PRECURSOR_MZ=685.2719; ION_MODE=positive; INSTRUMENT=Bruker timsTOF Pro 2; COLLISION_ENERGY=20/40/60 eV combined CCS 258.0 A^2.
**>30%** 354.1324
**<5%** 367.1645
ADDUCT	[2M+Na]+
FORMULA	C18H21NO5
FRAGMENTS	354.1324 C18H21NNaO5+
